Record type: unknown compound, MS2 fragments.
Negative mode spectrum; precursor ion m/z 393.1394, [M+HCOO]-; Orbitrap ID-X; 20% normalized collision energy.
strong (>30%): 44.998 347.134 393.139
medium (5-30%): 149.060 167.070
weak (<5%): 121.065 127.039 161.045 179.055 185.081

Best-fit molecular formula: C15H24O9. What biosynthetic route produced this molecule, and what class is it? Terpenoids / Monoterpenoids / Iridoids monoterpenoids. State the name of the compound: Ajugol. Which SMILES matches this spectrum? CC1(O)CC(O)C2C=COC(OC3OC(CO)C(O)C(O)C3O)C21.
